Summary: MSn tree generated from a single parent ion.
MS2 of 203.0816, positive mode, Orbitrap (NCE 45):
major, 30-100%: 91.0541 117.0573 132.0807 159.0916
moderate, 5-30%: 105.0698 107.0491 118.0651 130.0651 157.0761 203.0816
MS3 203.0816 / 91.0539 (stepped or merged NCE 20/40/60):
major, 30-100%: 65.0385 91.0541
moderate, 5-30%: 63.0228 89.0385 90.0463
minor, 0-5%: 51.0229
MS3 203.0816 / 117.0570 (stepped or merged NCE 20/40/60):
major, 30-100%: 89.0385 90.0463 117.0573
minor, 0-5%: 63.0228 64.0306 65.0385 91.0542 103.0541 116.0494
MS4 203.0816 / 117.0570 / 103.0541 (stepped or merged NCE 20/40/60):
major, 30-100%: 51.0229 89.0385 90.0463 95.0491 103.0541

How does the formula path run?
C11H11N2O2+, minus C4H4N2O2 gives C7H7+
- What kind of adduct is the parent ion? [M+H]+
- Deduce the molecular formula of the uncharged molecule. C11H10N2O2
- Structural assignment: Cc1cc(C(=O)O)ccc1-n1cccn1
